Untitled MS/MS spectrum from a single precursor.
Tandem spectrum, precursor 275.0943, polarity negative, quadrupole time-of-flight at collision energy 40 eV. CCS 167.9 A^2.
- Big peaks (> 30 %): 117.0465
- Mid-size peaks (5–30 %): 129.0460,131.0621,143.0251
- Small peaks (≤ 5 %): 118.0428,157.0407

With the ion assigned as [M-H]-, the free molecule has mass 275.0943 + 1.0073 = 276.1016.
Elemental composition C16H12N4O (+1.7 ppm, RDBE 13), picked from 26 formulas within 10 ppm.
How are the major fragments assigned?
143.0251 C8H3N2O-, loss of C8H8N2
131.0621 C8H7N2-, loss of C8H4N2O
129.0460 C8H5N2-, loss of C8H6N2O
117.0465 C7H5N2-, loss of C9H6N2O
Rough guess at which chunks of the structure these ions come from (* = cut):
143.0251 *C(=O)Nc1cccc(C#N)c1
131.0621 *Cc1c[nH]c2ncccc12
129.0460 *Cc1c[nH]c2ncccc12
Our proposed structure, N#Cc1cccc(NC(=O)Cc2c[nH]c3ncccc23)c1, matches the formula C16H12N4O.
